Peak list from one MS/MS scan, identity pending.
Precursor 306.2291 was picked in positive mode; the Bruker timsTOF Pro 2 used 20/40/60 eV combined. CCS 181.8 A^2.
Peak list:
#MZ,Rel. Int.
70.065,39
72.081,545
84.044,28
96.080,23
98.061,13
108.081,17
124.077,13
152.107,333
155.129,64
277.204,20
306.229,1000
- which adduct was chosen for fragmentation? [M+H]+
- Candidate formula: C16H27N5O
- Key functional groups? amide, secondary amine, tertiary amine, piperidine, pyrazole
- Annotation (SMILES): C(=O)(Nc1ccn(CCN(C)C)n1)C1CC1C1CCNCC1
